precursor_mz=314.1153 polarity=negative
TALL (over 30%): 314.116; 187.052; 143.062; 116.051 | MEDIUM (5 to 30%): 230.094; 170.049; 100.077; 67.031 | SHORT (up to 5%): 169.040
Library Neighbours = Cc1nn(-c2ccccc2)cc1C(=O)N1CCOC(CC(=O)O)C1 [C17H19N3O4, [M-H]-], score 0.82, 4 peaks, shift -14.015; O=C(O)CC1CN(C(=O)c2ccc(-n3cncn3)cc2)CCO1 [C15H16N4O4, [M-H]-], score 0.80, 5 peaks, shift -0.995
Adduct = [M-H]-
Neutral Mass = 315.1219
Candidate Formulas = C9H14F5N7 (-1.6 ppm), C16H17N3O4 (+2.1 ppm), C9H14FN9O3 (+7.0 ppm); 43 CHNOPSFCl formulas within 10 ppm
Formula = C16H17N3O4
Groups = carboxylic acid; amide; benzene ring; morpholine; pyrazole
Smiles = c1ccnn1-c1ccccc1C(=O)N1CCOC(CC(=O)O)C1
Instrument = Bruker timsTOF Pro 2
Collision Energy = 20 eV
Ccs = 172.4
